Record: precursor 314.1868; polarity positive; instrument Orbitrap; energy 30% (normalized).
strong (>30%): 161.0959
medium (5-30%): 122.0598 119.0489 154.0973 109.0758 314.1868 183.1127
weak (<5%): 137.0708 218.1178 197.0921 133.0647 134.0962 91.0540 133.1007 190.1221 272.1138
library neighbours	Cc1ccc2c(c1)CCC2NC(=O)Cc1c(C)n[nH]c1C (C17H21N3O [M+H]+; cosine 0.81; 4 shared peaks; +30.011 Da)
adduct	[M+H]+
neutral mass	313.1790
formula	C18H23N3O2
diagnostic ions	91.0540 = benzyl/tropylium
smiles	Cc1n[nH]c(C)c1CC(=O)NC1CC(C)(C)Oc2ccccc21
